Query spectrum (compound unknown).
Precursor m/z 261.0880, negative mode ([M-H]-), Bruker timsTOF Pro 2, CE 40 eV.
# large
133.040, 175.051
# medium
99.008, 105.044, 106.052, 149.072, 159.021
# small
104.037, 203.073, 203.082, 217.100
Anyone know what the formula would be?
C13H14N2O4
Which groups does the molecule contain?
carboxylic acid, amide, lactam, benzene ring
SMILES:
CC(=O)Nc1ccc(N2CC(C(=O)O)CC2=O)cc1
Best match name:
1-(4-acetamidophenyl)-5-oxopyrrolidine-3-carboxylic acid
